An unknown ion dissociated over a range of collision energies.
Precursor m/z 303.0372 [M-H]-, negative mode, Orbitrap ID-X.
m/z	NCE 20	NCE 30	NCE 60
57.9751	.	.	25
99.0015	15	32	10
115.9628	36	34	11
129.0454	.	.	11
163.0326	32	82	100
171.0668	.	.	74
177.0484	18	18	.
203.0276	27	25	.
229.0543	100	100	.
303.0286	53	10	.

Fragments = 203.0276 C10H7N2OS-; 177.0484 C9H9N2S-; 163.0326 C8H7N2S-; 129.0454 C8H5N2-; 99.0015 C3H3N2S-; 57.9751 CNS-
Formula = C13H12N4OS2
Smiles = N(C(=O)CSc1nc(C)cc(C)c1C#N)c1nccs1
